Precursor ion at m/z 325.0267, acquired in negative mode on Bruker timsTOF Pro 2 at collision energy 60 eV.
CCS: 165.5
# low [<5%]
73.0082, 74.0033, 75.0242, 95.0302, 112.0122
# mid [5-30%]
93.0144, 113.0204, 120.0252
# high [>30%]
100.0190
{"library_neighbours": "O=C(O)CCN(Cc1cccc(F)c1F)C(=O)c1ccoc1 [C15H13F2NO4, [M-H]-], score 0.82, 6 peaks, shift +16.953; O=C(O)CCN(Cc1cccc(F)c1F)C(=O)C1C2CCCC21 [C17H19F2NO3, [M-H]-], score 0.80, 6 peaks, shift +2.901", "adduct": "[M-H]-", "candidate_formulas": "C14H9F3N2O2S (+0.9 ppm), C13H8F2N2O6 (-3.3 ppm), C11H11ClN6O2S (-4.0 ppm), C10H14O10S (+9.8 ppm); 111 CHNOPSFCl formulas within 10 ppm", "formula": "C14H9F3N2O2S", "fragments": "120.0252 C7H3FN-; 113.0204 C6H3F2-; 100.0190 C7H2N-; 93.0144 C6H2F-", "smiles": "N#Cc1ccc(F)c(CNS(=O)(=O)c2cc(F)ccc2F)c1"}
